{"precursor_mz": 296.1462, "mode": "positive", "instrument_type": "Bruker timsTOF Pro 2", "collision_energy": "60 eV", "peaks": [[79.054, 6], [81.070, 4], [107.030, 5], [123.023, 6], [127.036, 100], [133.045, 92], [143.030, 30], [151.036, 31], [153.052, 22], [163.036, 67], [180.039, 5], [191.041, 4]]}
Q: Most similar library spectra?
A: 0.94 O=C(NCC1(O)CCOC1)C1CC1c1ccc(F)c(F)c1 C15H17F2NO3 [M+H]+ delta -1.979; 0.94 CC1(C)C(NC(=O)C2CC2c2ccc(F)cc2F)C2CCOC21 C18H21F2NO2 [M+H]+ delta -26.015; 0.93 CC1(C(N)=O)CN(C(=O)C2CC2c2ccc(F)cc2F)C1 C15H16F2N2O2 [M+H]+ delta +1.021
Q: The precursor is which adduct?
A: [M+H]+
Q: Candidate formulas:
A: C16H19F2NO2 (+1.8 ppm), C11H20ClF2N5 (+4.7 ppm), C11H19F6NO (+6.2 ppm), C22H17N (+9.6 ppm); 21 CHNOPSFCl formulas within 10 ppm
Q: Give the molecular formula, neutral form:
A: C16H19F2NO2
Q: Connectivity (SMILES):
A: O=C(NCCC1CCCO1)C1CC1c1ccc(F)cc1F
